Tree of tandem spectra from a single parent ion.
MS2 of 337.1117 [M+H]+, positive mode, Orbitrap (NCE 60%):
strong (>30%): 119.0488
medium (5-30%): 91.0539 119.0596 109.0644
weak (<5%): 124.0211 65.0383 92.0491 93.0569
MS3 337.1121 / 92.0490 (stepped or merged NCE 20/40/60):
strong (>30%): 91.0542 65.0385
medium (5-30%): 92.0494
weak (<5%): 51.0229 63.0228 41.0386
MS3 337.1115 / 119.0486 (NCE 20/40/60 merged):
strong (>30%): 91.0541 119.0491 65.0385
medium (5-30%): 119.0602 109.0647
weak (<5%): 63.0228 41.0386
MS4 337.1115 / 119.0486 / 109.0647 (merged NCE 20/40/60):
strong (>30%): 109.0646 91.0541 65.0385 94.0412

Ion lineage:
C18H17N4OS+, minus C12H11N3OS gives C6H6N+
C18H17N4OS+, minus C10H10N4S gives C8H7O+
- Predicted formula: C18H16N4OS
- Compound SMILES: Cc1ccc(C(=O)Nc2ccc(SCc3cccnc3)nn2)cc1
